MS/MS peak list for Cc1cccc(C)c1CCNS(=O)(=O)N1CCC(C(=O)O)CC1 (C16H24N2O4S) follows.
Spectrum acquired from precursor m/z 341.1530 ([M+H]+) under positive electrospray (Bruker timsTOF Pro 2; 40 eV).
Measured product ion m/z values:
**> 30 %** 133.1019
**5–30 %** 131.0861 105.0705
**≤ 5 %** 118.0779 117.0704 115.0550 91.0551
